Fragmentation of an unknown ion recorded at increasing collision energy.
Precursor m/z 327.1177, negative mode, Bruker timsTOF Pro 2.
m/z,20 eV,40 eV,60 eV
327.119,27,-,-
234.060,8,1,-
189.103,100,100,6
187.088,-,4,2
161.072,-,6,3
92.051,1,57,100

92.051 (C6H6N-) becomes the base peak at high energy, while 189.103 (C11H13N2O-) holds that role at low energy.
ADDUCT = [M-H]-
FORMULA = C18H20N2O2S
SMILES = O=C(Nc1ccccc1)C1CCCN1C(=O)CCc1cccs1
NAME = N-phenyl-1-[3-(thiophen-2-yl)propanoyl]pyrrolidine-2-carboxamide
